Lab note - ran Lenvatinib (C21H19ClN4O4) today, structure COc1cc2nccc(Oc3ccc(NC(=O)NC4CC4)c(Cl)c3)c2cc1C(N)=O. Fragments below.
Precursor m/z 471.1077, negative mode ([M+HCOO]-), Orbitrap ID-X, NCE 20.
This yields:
strong (>30%): 342.0639 [C17H13ClN3O3-]
medium (5-30%): 41.9980 [CNO-]
weak (<5%): 425.1011 [C21H18ClN4O4-]
